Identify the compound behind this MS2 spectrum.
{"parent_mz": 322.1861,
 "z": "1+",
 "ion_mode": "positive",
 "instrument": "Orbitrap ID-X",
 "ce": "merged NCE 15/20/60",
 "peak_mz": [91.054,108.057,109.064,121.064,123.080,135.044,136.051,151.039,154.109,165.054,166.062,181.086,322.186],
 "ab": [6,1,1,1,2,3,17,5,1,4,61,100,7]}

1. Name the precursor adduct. [M+H]+
2. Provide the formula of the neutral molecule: C15H23N5O3
3. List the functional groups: methoxy, aniline nitrogen, benzene ring
4. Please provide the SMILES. CCCCn1nnnc1NCc1ccc(OC)c(OC)c1OC
